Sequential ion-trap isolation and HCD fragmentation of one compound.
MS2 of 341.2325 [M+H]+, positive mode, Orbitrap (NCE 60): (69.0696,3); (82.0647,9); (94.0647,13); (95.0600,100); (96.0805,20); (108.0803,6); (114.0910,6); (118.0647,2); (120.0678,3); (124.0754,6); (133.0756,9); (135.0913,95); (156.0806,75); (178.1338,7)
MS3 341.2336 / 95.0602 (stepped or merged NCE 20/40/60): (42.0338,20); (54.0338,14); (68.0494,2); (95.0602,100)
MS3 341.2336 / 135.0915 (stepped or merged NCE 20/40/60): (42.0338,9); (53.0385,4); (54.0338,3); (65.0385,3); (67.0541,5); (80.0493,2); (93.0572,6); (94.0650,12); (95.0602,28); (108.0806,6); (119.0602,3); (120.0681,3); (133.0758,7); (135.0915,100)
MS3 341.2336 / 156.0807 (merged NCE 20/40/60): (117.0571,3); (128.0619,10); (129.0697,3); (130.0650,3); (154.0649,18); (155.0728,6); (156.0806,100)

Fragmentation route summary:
C20H29N4O+, minus C15H22N2O gives C5H7N2+
C20H29N4O+, minus C12H18N2O gives C8H11N2+
C20H29N4O+, minus C9H19N3O gives C11H10N+
FORMULA: C20H28N4O
SMILES: c1cccc(NC(=O)CN2CCC(Cc3cnn(C)c3)C2)c1C(C)C
